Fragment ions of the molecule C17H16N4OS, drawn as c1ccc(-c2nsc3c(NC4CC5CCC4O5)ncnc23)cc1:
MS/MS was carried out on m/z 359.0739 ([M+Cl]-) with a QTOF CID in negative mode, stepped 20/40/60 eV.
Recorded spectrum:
strong (>30%): 227.039 323.096 [C17H15N4OS-] 359.073
medium (5-30%): 267.070
weak (<5%): 135.998 [C5H2N3S-] 225.024 [C11H5N4S-] 226.046 241.057 268.044 279.072
